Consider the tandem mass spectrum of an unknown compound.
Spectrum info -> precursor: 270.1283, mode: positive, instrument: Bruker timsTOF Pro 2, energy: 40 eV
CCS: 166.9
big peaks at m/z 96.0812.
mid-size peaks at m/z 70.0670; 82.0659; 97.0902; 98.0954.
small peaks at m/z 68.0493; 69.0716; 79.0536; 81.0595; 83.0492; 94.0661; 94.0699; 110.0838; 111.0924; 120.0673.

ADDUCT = [M+H-H2O]+
NEUTRAL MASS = 287.1304
PRECURSOR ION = C12H20N3O2S+
FORMULA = C12H21N3O3S
GROUPS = alcohol; sulfonamide; imidazole
SMILES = C(C)(C)c1nc(S(=O)(=O)N(C)CC(O)C2CC2)c[nH]1
